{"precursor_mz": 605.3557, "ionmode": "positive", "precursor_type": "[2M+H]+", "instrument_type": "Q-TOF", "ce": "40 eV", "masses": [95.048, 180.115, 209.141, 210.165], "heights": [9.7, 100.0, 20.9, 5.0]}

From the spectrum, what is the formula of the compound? C16H22N4O2. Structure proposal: Cc1ccc(CNCC2CC(=O)N(C)C2c2cnn(C)c2)o1.
